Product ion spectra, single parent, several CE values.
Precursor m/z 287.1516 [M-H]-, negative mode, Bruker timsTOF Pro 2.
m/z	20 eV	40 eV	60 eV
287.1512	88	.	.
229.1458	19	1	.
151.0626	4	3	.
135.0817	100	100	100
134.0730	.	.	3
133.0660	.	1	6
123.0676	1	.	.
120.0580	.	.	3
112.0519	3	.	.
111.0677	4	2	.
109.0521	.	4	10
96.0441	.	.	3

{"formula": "C15H20N4O2", "smiles": "Cc1cc(C)c(OCC(=O)Nc2nc(C)nn2C)c(C)c1"}
